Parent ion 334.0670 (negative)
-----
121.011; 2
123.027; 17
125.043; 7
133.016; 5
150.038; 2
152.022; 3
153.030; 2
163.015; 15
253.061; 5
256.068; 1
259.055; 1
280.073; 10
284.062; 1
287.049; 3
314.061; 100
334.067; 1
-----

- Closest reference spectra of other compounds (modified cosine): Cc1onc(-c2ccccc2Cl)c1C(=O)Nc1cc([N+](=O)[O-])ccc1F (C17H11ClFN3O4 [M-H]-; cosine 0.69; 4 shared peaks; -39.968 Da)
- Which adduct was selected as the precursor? [M-H]-
- Elemental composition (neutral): C15H14FN3O3S
- Which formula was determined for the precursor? C15H13FN3O3S-
- Note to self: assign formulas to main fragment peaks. 314.061 C15H12N3O3S-; 163.015 C7H3N2O3-; 123.027 C7H7S-
- Unsaturation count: 10
- Report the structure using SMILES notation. O=C(Nc1cc([N+](=O)[O-])ccc1F)c1scnc1C1CCCC1
- Instrument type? Bruker timsTOF Pro 2
- Energy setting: stepped 20/40/60 eV
- Collision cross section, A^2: 186.5
